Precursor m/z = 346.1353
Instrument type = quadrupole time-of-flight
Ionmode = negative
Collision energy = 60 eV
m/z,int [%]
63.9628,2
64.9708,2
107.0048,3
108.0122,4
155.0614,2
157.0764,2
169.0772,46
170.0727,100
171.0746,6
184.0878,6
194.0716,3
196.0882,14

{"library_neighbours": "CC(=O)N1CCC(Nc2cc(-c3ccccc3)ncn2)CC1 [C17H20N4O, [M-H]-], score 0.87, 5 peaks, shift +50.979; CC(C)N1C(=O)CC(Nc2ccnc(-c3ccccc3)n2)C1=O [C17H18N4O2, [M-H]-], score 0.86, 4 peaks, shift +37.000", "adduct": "[M-H]-", "formula": "C16H21N5O2S", "fragments": "196.0882 C12H10N3-; 184.0878 C11H10N3-; 170.0727 C10H8N3-; 169.0772 C11H9N2-; 108.0122 C2H6NO2S-", "smiles": "CCNS(=O)(=O)N1CCN(c2ccnc(-c3ccccc3)n2)CC1", "name": "N-ethyl-4-(2-phenylpyrimidin-4-yl)piperazine-1-sulfonamide"}
